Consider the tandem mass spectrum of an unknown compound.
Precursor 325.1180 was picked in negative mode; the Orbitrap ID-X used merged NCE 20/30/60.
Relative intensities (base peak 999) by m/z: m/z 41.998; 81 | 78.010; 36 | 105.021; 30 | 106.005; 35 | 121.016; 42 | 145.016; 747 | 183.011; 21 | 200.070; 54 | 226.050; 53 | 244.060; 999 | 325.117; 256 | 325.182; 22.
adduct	[M-H]-
precursor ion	C18H17N2O4-
diagnostic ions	41.998 = cyanate
formula	C18H18N2O4
rdbe	11
smiles	CC(C)CNC(=O)c1ccc2c(c1)C(=O)N(Cc1ccco1)C2=O
